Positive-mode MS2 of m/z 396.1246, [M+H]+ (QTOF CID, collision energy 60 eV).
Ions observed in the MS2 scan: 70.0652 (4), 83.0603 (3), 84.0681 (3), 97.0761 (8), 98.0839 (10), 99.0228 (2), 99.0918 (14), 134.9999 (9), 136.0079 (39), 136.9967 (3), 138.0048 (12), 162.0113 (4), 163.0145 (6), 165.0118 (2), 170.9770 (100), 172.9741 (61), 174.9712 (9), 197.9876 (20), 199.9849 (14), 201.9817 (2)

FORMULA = C19H23Cl2N3O2
NAME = 1-{[2-(3,5-dichlorophenyl)-1,3-oxazol-4-yl]methyl}-4-[(oxolan-3-yl)methyl]piperazine
SMILES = Clc1cc(Cl)cc(-c2nc(CN3CCN(CC4CCOC4)CC3)co2)c1
